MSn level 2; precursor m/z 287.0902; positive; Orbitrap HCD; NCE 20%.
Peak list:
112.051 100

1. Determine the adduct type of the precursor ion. [M+H]+
2. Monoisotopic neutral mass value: 286.0826
3. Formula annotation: C9H11FN6O4
4. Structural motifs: alcohol, pyrimidine
5. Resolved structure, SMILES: C1(n2ccc(N)nc2=O)OC(CO)(N=[N+]=[N-])C(O)C1F
6. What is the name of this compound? Azvudine
